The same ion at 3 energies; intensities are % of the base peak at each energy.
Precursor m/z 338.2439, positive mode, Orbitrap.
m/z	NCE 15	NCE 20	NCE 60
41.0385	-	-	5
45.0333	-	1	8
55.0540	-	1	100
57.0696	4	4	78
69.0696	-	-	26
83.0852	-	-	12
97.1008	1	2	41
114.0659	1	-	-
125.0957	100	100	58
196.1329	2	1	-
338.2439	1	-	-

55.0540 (C4H7+) becomes the base peak at high energy, while 125.0957 (C8H13O+) holds that role at low energy.
Which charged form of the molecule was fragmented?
[M+H]+
Peak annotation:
125.0957 C8H13O+, 97.1008 C7H13+, 83.0852 C6H11+, 69.0696 C5H9+, 57.0696 C4H9+, 55.0540 C4H7+
From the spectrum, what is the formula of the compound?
C18H31N3O3
Identify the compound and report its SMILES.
CC(C)COC(C)c1noc(CN(C)C(=O)C2C(C)(C)C2(C)C)n1
